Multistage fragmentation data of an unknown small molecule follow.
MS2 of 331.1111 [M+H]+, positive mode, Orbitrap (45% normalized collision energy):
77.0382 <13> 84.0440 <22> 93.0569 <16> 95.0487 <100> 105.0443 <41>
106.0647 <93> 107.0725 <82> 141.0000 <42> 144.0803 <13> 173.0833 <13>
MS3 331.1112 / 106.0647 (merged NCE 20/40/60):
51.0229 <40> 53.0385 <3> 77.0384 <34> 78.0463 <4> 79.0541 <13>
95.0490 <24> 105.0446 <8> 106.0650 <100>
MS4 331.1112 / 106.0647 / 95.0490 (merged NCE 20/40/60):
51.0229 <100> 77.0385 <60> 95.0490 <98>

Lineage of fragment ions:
C17H19N2O3S+, minus C10H11NO3S gives C7H8N+
Question: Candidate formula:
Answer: C17H18N2O3S
Question: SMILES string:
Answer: O=C1CC(CNS(=O)(=O)c2ccccc2)CN1c1ccccc1
